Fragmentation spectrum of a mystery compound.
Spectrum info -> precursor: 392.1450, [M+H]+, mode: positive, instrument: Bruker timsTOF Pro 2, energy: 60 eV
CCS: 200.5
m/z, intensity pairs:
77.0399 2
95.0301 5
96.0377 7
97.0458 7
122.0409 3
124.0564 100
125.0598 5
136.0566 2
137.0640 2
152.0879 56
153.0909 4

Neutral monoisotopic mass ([M+H]+): 392.1450 - 1.0073 = 391.1377 Da
Formula: C19H22FN3O3S, +2.9 ppm, RDBE 10 (one of 120 candidates at 10 ppm).
Interpreting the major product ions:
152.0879 C9H11FN+, loss of C10H12N2O3S
124.0564 C7H7FN+, loss of C12H16N2O3S
97.0458 C6H6F+, loss of C13H17N3O3S
96.0377 C6H5F+, loss of C13H18N3O3S
95.0301 C6H4F+, loss of C13H19N3O3S
This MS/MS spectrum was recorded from S(N)(=O)(=O)c1ccc2c(c1)CC(C)N2C(=O)CN(CC)c1ccc(F)cc1, which has the formula C19H22FN3O3S.
